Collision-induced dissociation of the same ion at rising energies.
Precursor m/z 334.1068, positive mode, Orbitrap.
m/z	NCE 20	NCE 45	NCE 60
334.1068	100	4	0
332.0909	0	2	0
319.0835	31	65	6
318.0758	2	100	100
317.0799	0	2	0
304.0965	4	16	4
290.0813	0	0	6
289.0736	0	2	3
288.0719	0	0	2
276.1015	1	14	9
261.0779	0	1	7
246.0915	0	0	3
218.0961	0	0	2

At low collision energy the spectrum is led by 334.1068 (C20H16NO4+); at high energy, 318.0758 (C19H12NO4+) takes over.
Adduct	[M+H]+
Fragments	319.0835 C19H13NO4+, 318.0758 C19H12NO4+, 304.0965 C19H14NO3+, 276.1015 C18H14NO2+
Formula	C20H15NO4
Class	Alkaloids and derivatives > Benzophenanthridine alkaloids
Smiles	CN1Cc2c(ccc3c2OCO3)-c2ccc3cc4c(cc3c21)OCO4
Name	Dihydrosanguinarine
